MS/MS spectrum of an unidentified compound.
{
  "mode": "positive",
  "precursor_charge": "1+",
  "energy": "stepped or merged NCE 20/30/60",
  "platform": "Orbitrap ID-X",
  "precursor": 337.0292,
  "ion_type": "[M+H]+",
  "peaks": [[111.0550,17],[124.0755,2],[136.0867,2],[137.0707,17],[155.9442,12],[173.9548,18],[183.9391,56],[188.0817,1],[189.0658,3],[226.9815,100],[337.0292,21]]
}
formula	C13H13BrN4O2
smiles	Cc1ccc(=O)n(CCNC(=O)c2cncc(Br)c2)n1
